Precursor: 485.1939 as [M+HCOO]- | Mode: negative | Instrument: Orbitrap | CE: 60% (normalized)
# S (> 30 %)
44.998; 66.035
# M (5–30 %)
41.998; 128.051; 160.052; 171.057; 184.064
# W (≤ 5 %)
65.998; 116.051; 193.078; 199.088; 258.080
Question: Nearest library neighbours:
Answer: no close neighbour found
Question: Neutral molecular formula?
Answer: C25H24N6O2
Question: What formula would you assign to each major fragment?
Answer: 171.057 C10H7N2O-; 160.052 C8H6N3O-; 128.051 C9H6N-; 66.035 C4H4N-; 41.998 CNO-
Question: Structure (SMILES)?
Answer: COc1ccc2[nH]cc(CCNC(=O)c3nnn(Cc4ccccc4)c3-n3cccc3)c2c1
